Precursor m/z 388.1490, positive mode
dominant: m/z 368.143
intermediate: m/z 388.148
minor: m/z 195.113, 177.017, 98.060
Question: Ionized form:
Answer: [M+H]+
Question: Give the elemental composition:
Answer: C17H20F3N3O4
Question: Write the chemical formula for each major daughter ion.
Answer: 368.143 C17H20F2N3O4+
Question: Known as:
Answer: 1-{4-[5-methyl-2-(trifluoromethyl)furan-3-carbonyl]piperazin-1-yl}-2-(pyrrolidin-1-yl)ethane-1,2-dione
Question: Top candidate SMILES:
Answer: N1(C(=O)C(=O)N2CCCC2)CCN(C(=O)c2cc(C)oc2C(F)(F)F)CC1
Question: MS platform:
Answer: Bruker timsTOF Pro 2
Question: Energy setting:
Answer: 20 eV
Question: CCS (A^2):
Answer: 182.4
